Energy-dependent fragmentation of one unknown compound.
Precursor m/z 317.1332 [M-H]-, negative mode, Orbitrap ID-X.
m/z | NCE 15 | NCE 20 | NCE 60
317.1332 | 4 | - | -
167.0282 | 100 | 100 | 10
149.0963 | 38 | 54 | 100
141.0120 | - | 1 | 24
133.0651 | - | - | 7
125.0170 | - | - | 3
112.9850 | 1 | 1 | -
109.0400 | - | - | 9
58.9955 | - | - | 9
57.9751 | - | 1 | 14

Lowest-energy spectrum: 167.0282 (C7H7N2OS-) on top. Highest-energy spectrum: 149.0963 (C10H13O-) on top.
- Main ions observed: 167.0282 C7H7N2OS-; 149.0963 C10H13O-; 141.0120 C5H5N2OS-
- What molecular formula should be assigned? C17H22N2O2S
- Give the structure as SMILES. Cc1cc(=O)nc(SCCOc2ccc(C(C)(C)C)cc2)[nH]1
